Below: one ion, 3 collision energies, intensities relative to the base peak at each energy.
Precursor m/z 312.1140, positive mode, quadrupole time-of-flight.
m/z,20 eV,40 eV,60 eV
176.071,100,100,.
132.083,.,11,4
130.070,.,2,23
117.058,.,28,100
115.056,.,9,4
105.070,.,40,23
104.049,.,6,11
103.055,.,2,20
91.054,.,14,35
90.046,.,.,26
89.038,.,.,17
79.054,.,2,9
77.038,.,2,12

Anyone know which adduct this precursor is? [M+H]+. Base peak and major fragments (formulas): 176.071 C10H10NO2+, 104.049 C7H6N+, 91.054 C7H7+, 89.038 C7H5+, 77.038 C6H5+. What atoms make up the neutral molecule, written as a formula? C17H14FN3O2. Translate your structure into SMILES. N#Cc1c(F)cccc1NCc1cccc(N2CCOC2=O)c1.
